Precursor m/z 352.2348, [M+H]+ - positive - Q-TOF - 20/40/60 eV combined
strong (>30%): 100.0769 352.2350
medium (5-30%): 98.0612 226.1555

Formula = C17H29N5O3
Groups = amide, tertiary amine, piperazine, morpholine
Smiles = CC(C)(C)c1nc(CN2CCN(C(=O)CN3CCOCC3)CC2)no1
